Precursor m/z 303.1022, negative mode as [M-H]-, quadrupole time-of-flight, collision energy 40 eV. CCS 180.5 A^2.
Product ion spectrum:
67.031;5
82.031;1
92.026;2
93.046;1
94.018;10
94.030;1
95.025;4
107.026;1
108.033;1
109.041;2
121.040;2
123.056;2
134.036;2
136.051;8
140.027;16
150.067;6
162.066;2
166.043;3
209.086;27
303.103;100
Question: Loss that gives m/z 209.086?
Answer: C4H2N2O
Question: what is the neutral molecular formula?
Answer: C15H17ClN4O
Question: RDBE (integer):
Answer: 9
Question: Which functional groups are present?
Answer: amide, aniline nitrogen, benzene ring, piperazine, pyrazole, aryl chloride
Question: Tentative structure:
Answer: O=C(c1cn[nH]c1)N1CCN(c2cc(Cl)ccc2C)CC1
